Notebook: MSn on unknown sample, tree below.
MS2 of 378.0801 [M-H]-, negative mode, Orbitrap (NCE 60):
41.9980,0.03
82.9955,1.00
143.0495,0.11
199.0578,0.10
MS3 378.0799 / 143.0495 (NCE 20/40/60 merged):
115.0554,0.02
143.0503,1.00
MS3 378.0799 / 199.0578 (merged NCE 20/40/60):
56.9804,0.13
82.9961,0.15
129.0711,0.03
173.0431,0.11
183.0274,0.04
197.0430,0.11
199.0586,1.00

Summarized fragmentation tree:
C21H16NO4S-, minus C11H9NO3S gives C10H7O-
C21H16NO4S-, minus C8H5NO4 gives C13H11S-
1. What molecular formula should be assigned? C21H17NO4S
2. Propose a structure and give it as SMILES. Cc1ccc(C(O)=C2C(=O)C(=O)N(Cc3ccco3)C2c2cccs2)cc1
